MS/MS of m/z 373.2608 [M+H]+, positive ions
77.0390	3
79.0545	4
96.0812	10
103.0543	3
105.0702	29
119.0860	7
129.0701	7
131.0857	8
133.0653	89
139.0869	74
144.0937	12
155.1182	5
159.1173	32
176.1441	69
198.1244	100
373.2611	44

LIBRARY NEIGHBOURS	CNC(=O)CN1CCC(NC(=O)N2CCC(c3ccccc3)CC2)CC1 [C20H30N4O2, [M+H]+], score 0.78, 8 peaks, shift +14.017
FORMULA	C21H32N4O2
FRAGMENTS	198.1244 C9H16N3O2+; 176.1441 C12H18N+; 159.1173 C12H15+; 139.0869 C7H11N2O+; 105.0702 C8H9+
SMILES	c1(C)c(C)cccc1C1CCCN1C(=O)NC1CCN(CC(=O)NC)CC1
INSTRUMENT	Bruker timsTOF Pro 2
COLLISION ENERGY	stepped 20/40/60 eV
CCS	195.8
